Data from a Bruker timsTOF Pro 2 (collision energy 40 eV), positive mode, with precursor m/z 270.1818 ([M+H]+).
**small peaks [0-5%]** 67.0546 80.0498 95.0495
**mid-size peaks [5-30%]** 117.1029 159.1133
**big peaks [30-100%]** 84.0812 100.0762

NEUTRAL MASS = 269.1739
FORMULA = C13H23N3O3
FRAGMENTS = 159.1133 C7H15N2O2+; 117.1029 C5H13N2O+; 100.0762 C5H10NO+; 95.0495 C6H7O+; 84.0812 C5H10N+
DIAGNOSTIC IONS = 100.0762 = methylene-morpholinium
GROUPS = amide, primary amine, morpholine
SMILES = C1CCCC1(N)C(=O)N1CCOC(CNC(C)=O)C1
NAME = N-{[4-(1-aminocyclopentanecarbonyl)morpholin-2-yl]methyl}acetamide
